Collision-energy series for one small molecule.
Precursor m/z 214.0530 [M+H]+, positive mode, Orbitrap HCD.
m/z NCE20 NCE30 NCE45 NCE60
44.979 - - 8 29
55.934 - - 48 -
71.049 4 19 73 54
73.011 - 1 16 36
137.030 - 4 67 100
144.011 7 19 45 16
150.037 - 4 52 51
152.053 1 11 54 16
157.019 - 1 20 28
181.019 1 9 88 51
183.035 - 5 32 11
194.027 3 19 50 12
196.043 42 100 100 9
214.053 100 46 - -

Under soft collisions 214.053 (C9H12NO3S+) leads; under hard collisions 137.030 (C7H7NS+) leads.
1. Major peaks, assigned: 196.043 C9H10NO2S+; 183.035 C8H9NO2S+; 181.019 C8H7NO2S+; 157.019 C6H7NO2S+; 152.053 C8H10NS+; 150.037 C8H8NS+; 144.011 C5H6NO2S+; 137.030 C7H7NS+
2. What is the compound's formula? C9H11NO3S
3. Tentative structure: C1CCOC1c1nc(C)c(C(=O)O)s1
